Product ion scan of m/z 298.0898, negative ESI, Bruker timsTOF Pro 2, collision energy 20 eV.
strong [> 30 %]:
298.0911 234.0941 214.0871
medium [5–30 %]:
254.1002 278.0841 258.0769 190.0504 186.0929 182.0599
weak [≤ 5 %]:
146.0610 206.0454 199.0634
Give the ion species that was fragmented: [M-H]-
Exact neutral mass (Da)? 299.0969
What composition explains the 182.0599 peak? C12H8NO-
Determine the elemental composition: C14H15F2NO4
Substructure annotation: carboxylic acid; amide; methoxy; benzene ring
Which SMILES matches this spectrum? COCc1cc(NC(=O)C2(C)CC2(F)F)cc(C(=O)O)c1
